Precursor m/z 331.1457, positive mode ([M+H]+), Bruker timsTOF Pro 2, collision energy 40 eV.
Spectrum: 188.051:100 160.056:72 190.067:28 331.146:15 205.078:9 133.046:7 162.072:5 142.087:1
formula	C18H19FN2O3
smiles	Cc1nc2cc(F)ccc2cc1C(=O)NC1CCC(C(=O)O)CC1
